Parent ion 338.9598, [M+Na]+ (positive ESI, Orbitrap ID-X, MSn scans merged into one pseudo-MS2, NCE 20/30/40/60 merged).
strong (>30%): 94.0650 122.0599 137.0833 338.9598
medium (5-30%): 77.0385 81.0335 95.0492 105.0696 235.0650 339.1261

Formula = C10H9IN2O2
Smiles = CCOC(=O)c1cn2cc(I)ccc2n1
